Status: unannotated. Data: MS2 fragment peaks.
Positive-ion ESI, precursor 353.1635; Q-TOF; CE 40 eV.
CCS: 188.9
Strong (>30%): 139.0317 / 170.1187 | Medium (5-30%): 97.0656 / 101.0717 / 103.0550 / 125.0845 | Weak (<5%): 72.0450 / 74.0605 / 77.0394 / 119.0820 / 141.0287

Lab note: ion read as [M+H]+, so M = 353.1635 - 1.0073 = 352.1562 Da.
60 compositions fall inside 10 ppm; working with C18H25ClN2O3 (+2.4 ppm; RDBE 7).
Fragment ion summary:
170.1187 C9H16NO2+, loss of C9H10ClNO
139.0317 C8H8Cl+, loss of C10H18N2O3
103.0550 C8H7+, loss of C10H19ClN2O3
101.0717 C4H9N2O+, loss of C14H17ClO2
97.0656 C6H9O+, loss of C12H17ClN2O2
For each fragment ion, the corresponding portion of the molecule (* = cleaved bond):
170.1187 *CN1CCOC2(CCOCC2)C1
139.0317 *C(C)c1ccc(Cl)cc1
103.0550 *c1ccc(C(*)C)cc1
97.0656 *CC1(*)CCOCC1
Formula C18H25ClN2O3 - structure CC(NC(=O)CN1CCOC2(CCOCC2)C1)c1ccc(Cl)cc1.
